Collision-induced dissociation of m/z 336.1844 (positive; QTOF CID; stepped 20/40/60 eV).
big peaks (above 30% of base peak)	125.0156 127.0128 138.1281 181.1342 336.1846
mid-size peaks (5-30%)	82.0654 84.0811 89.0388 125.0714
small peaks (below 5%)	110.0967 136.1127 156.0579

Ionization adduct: [M+H]+
What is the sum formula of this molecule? C18H26ClN3O
Groups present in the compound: tertiary amine, urea, benzene ring, piperidine, aryl chloride
Proposed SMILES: C1CC(NC(=O)N(C)Cc2ccccc2Cl)CCN1CC(=C)C
Identity: 3-[(2-chlorophenyl)methyl]-3-methyl-1-[1-(2-methylprop-2-en-1-yl)piperidin-4-yl]urea
